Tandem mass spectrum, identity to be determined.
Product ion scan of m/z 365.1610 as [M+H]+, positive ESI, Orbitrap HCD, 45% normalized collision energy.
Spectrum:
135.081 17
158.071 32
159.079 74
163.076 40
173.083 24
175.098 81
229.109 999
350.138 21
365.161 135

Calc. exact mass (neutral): 364.1535
The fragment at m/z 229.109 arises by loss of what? C8H8O2
Give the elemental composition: C20H20N4O3
rdbe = 13
Deduced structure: COc1ccc2c(c1)CC(C(=O)NCc1ccnc(-n3ccnc3)c1)CO2
